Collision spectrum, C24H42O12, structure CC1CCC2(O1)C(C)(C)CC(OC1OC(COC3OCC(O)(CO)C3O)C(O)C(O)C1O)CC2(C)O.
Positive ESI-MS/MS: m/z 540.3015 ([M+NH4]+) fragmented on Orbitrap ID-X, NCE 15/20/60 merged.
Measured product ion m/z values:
strong (>30%): 211.1696 [C13H23O2+]
medium (5-30%): 69.0333 [C4H5O+] 85.0282 [C4H5O2+] 87.0438 [C4H7O2+] 95.0853 [C7H11+] 97.0282 [C5H5O2+] 99.0803 [C6H11O+] 109.1010 [C8H13+] 115.0388 [C5H7O3+] 133.0495 [C5H9O4+] 135.1167 [C10H15+] 137.0960 [C9H13O+] 175.1483 [C13H19+] 193.1588 [C13H21O+] 229.1802 [C13H25O3+] 295.1029 [C11H19O9+] 373.2226 [C19H33O7+] 505.2647 [C24H41O11+]
weak (<5%): 133.1011 [C10H13+] 155.1066 [C9H15O2+]
